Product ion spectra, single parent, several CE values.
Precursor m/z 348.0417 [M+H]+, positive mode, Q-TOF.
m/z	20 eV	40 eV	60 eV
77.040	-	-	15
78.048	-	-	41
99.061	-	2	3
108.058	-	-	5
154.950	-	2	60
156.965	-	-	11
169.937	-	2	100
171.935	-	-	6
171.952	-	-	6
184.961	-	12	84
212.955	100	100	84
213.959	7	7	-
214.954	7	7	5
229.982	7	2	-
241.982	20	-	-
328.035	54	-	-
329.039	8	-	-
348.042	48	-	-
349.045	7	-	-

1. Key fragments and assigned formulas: 328.035 C14H16BrFNO2+; 241.982 C9H9BrNO2+; 212.955 C8H6BrO2+
2. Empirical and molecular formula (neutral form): C14H16BrF2NO2
3. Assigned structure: COc1ccc(Br)c(C(=O)NCC2CCCC2(F)F)c1
